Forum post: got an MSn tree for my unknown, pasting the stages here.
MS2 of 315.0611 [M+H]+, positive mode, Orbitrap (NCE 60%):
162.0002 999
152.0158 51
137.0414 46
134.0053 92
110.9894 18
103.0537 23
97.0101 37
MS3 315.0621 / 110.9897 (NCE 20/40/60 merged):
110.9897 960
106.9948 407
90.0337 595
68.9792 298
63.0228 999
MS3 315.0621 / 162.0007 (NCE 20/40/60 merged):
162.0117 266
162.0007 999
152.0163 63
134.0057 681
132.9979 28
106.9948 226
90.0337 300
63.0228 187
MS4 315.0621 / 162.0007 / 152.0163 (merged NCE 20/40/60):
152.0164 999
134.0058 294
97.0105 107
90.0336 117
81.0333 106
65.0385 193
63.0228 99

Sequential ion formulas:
C16H15N2OS2+, minus C8H11NS gives C8H4NOS+
Formula: C16H14N2OS2
Smiles: O=C(c1ccc2ncsc2c1)N1CCC(c2ccsc2)C1
